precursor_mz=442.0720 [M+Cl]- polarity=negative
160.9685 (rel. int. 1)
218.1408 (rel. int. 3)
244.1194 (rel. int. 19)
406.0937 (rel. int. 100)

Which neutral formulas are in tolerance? C17H19Cl2N7O (-0.5 ppm), C15H15ClFN9O2 (+1.2 ppm), C20H20ClF2N3S (-2.1 ppm), C11H23ClFN5O6S (-3.8 ppm), C17H21ClF3N3OS (-4.9 ppm); 89 CHNOPSFCl formulas within 5 ppm. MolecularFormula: C17H19Cl2N7O. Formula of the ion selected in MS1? C17H19Cl3N7O-. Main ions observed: 406.0937 C17H18Cl2N7O-, 244.1194 C12H14N5O-. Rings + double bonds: 11. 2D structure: Cc1nn(C)c2nc(NNC(=O)Nc3cc(Cl)nc(Cl)c3)cc(C(C)C)c12. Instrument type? Orbitrap ID-X. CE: NCE 15.
